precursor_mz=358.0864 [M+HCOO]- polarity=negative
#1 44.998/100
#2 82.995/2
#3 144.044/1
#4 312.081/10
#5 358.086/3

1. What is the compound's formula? C16H15N3O2S
2. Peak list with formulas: 312.081 C16H14N3O2S-
3. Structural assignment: O=C(NCc1ccnc(-c2ccco2)c1)NCc1cccs1
4. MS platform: Orbitrap ID-X
5. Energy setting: NCE 15/20/60 merged
